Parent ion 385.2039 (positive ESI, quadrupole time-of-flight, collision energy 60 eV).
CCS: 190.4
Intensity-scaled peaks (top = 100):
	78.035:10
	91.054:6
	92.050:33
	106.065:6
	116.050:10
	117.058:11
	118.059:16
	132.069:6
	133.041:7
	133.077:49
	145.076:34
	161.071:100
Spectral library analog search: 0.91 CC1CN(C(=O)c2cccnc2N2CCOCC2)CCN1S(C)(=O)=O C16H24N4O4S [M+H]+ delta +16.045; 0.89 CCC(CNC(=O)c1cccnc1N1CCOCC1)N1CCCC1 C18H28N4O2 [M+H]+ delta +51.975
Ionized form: [M+H]+
Possible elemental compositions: C21H25FN4O2 (+1.2 ppm), C13H24N10O4 (-4.1 ppm), C18H31F3O3S (+5.3 ppm), C16H31F2N2O4P (-6.1 ppm), C14H30FN4O5P (+7.4 ppm); 69 CHNOPSFCl formulas within 10 ppm
Top-ranked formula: C21H25FN4O2
Determine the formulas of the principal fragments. 161.071 C9H9N2O+, 145.076 C9H9N2+, 132.069 C8H8N2+, 116.050 C8H6N+, 106.065 C7H8N+, 92.050 C6H6N+
Which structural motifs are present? amide, aniline nitrogen, benzene ring, pyridine, piperazine, morpholine, aryl fluoride
Annotated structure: c1ccc(C(=O)N2CCN(c3ccccc3F)CC2C)c(N2CCOCC2)n1
